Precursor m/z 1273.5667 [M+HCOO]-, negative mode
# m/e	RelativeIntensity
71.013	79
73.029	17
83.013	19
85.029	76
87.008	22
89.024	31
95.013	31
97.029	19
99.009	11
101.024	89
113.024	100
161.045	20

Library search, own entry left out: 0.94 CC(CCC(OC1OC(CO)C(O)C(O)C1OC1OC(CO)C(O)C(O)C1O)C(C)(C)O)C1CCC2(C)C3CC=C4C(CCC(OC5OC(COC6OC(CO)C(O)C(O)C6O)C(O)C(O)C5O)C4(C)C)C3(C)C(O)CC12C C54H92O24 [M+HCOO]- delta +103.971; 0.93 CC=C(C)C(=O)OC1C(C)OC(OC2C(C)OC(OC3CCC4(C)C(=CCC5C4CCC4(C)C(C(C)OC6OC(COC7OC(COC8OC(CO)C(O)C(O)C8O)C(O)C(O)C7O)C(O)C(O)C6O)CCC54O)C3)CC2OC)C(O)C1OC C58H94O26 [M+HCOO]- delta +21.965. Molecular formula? C56H92O29. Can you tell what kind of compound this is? Steroidal glycosides. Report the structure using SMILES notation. CC1CCC2(OC1)OC1C(O)C3C4CCC5CC(OC6OC(CO)C(OC7OC(CO)C(O)C(OC8OCC(O)C(O)C8O)C7OC7OC(CO)C(O)C(OC8OC(CO)C(O)C(O)C8O)C7O)C(O)C6O)C(O)CC5(C)C4CCC3(C)C1C2C. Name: Digitonin. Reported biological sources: Digitalis purpurea, Digitalis lanata, among others. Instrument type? Orbitrap ID-X. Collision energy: NCE 60%.
